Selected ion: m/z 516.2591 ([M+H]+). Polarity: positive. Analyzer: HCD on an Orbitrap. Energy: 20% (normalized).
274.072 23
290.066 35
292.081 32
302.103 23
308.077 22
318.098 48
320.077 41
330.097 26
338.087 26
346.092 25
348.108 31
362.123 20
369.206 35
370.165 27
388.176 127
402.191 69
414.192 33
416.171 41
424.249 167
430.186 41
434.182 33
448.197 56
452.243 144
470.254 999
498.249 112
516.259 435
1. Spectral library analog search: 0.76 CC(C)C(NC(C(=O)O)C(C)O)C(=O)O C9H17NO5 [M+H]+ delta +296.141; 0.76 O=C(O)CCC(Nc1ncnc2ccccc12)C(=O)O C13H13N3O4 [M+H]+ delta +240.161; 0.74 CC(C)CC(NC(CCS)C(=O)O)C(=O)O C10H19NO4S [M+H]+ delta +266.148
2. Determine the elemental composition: C28H37NO8
3. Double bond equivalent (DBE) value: 11
4. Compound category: Organic acids and derivatives > Carboxylic acids and derivatives > Amino acids, peptides, and analogues
5. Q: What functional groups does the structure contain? carboxylic acid; lactam; phenol; alcohol; benzene ring; prenyl
6. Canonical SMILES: CC(C)=CCCC(C)=CCCC1(C)Oc2c(c(O)cc3c2CN(C(CCC(=O)O)C(=O)O)C3=O)CC1O
